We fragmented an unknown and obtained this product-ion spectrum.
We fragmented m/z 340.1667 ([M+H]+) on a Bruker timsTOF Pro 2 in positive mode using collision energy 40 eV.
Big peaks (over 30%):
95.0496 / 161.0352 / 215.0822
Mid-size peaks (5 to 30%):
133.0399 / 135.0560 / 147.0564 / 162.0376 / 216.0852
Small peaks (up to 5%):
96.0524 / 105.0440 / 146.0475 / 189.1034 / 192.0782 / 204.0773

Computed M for [M+H]+: 340.1667 - 1.0073 = 339.1594
How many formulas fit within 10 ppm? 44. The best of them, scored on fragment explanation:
C19H21N3O3 +3.3 ppm, 93%
C14H22ClN7O +5.9 ppm, 93%
C13H22N7O2P +6.4 ppm, 93%
C12H18FN9O2 +7.9 ppm, 93%
Fragment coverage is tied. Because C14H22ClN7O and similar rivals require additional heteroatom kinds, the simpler C19H21N3O3 is chosen (+3.3 ppm; RDBE 11).
With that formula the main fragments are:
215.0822 C12H11N2O2+, loss of C7H11NO
161.0352 C8H5N2O2+, loss of C11H17NO
147.0564 C8H7N2O+, loss of C11H15NO2
135.0560 C7H7N2O+, loss of C12H15NO2
95.0496 C6H7O+, loss of C13H15N3O2
The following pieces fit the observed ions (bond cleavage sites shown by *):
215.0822 *C(=O)c1ccc2c(c1)[nH]c(=O)n2CC1CC1
161.0352 *C(=O)c1ccc2c(c1)[nH]c(=O)n2*
147.0564 *Cn1c(=O)[nH]c2cc(*)ccc21
135.0560 *c1ccc2c(c1)[nH]c(=O)n2*
What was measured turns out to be Cc1ccc(CN(C)C(=O)c2ccc3c(c2)[nH]c(=O)n3CC2CC2)o1, i.e. C19H21N3O3.
